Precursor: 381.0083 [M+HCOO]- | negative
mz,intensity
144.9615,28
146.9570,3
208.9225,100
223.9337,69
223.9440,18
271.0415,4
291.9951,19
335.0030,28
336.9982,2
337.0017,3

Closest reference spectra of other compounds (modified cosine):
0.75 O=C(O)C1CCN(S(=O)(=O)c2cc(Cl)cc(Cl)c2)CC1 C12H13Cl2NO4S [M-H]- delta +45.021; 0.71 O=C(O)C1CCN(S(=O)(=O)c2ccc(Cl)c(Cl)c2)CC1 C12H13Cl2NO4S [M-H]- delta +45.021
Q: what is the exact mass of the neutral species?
336.0102
Which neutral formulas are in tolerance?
C12H14Cl2N2O3S (-0.4 ppm), C7H5F5N4O6 (-8.4 ppm), C12H13ClO7S (+9.1 ppm); 121 CHNOPSFCl formulas within 10 ppm
Formula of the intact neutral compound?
C12H14Cl2N2O3S
Determine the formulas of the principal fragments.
223.9337 C6H4Cl2NO2S-; 208.9225 C6H3Cl2O2S-; 144.9615 C6H3Cl2-
Structural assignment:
CC1CN(S(=O)(=O)c2ccc(Cl)c(Cl)c2)CC1C(N)=O
Which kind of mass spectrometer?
Bruker timsTOF Pro 2
Which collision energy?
40 eV
Collision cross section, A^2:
176.9
